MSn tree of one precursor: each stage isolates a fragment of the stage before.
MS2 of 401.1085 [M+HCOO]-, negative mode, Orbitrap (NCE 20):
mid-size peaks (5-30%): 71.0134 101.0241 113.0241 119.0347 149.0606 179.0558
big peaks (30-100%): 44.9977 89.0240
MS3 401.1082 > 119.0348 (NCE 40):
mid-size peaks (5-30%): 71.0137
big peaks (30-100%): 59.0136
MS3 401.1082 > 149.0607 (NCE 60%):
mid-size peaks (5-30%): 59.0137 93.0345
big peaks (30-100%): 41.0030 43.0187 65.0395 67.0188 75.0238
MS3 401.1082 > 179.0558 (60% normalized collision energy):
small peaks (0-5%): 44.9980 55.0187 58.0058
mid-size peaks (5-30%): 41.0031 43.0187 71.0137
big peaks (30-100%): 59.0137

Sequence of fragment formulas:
C17H21O11- -(C13H14O7)-> C4H7O4-
C17H21O11- -(C8H12O9)-> C9H9O2-
C17H21O11- -(C11H10O5)-> C6H11O6-
1. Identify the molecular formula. C16H20O9
2. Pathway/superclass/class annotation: Terpenoids > Monoterpenoids > Secoiridoid monoterpenoids
3. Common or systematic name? Gentiopicroside
4. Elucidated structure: C=CC1C2=CCOC(=O)C2=COC1OC1OC(CO)C(O)C(O)C1O
5. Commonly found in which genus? Gentiana
